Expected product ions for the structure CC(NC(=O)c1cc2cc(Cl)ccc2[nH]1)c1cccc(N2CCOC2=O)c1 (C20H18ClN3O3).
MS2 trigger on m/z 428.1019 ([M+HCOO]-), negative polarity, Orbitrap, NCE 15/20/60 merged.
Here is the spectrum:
382.097		100
150.011		99
114.034		8
118.066		4
